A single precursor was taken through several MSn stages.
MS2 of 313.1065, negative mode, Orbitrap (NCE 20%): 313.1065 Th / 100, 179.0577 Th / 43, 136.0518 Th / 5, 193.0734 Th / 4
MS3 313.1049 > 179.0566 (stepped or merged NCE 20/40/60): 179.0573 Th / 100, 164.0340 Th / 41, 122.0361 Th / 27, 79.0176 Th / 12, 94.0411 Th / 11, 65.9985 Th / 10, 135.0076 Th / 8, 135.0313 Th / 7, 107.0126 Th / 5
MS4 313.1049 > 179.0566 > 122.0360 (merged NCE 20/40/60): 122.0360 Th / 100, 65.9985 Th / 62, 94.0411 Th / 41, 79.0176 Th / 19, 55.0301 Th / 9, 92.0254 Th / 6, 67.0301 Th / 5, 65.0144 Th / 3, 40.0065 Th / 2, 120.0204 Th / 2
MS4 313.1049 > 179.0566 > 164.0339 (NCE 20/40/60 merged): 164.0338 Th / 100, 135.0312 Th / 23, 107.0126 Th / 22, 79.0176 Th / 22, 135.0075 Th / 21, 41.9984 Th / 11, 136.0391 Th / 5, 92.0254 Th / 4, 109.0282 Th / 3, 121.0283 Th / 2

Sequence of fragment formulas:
C14H13N6O3- -(C7H6N2O)-> C7H7N4O2- -(C2H3NO)-> C5H4N3O-
C14H13N6O3- -(C7H6N2O)-> C7H7N4O2- -(CH3)-> C6H4N4O2-
adduct: [M-H]-
formula: C14H14N6O3
smiles: Cn1c(=O)c2c(ncn2CC(=O)Nc2ccncc2)n(C)c1=O
